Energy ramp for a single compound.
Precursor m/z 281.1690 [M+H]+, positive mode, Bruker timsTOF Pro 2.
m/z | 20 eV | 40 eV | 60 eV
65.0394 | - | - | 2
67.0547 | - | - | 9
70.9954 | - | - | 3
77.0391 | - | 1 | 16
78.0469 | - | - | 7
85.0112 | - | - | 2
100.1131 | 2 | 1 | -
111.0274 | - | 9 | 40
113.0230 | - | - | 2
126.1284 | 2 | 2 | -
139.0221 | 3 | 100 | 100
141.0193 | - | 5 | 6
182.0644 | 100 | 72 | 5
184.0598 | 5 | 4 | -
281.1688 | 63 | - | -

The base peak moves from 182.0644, C9H12NOS+, at the lowest energy to 139.0221, C7H7OS+, at the highest.
Which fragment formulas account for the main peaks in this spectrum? 182.0644 C9H12NOS+, 139.0221 C7H7OS+, 111.0274 C6H7S+
Molecular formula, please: C15H24N2OS
Which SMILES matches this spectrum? Cc1cc(C(=O)NCCN2CCCCCC2)c(C)s1
Known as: N-[2-(azepan-1-yl)ethyl]-2,5-dimethylthiophene-3-carboxamide
